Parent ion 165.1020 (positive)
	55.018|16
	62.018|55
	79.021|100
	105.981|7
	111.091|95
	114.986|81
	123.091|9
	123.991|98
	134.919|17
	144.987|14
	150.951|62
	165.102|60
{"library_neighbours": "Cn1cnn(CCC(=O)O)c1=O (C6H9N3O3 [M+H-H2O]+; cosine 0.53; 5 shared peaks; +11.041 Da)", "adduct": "[M+H-H2O]+", "formula": "C9H14N2O2", "precursor_ion": "C9H13N2O+", "rdbe": "4", "smiles": "Cc1nn(CCC(=O)O)c(C)c1C", "name": "3-(3,4,5-trimethyl-1H-pyrazol-1-yl)propanoic acid", "instrument": "Orbitrap ID-X", "collision_energy": "NCE 20%"}
